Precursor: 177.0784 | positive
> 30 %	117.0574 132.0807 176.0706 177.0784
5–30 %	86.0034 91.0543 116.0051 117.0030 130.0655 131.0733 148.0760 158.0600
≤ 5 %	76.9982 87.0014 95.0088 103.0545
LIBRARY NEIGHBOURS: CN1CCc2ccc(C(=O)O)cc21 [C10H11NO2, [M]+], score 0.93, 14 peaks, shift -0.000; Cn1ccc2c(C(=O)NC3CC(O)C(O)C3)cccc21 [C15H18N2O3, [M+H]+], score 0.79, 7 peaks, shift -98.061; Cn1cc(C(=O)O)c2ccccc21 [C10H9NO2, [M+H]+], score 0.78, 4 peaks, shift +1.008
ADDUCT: [M]+
CANDIDATE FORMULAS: C10H11NO2 (-0.2 ppm), C5H12ClN5 (+4.7 ppm)
FORMULA: C10H11NO2
FRAGMENTS: 176.0706 C10H10NO2+; 158.0600 C10H8NO+; 148.0760 C9H10NO+; 132.0807 C9H10N+; 131.0733 C9H9N+; 130.0655 C9H8N+; 117.0574 C8H7N+; 91.0543 C7H7+
DIAGNOSTIC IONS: 91.0543 = benzyl/tropylium
RDBE: 6
SMILES: c1cc2c(cc1C(=O)O)CCN2C
INSTRUMENT: Orbitrap ID-X
COLLISION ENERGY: stepped or merged NCE 20/45/60
